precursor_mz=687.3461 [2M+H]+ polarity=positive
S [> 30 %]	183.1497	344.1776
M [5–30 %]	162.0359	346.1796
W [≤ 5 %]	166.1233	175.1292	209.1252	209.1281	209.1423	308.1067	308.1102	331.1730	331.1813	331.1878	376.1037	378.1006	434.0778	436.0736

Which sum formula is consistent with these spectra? C19H22FN3O2
Molecular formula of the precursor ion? C38H45F2N6O4+
Main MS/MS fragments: 183.1497 C10H19N2O+
In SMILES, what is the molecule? O=C(c1c[nH]c2cccc(F)c12)N1CCCC(N2CCCC2=O)CC1
Instrument: Bruker timsTOF Pro 2
Which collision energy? stepped 20/40/60 eV
Collision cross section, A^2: 245.8
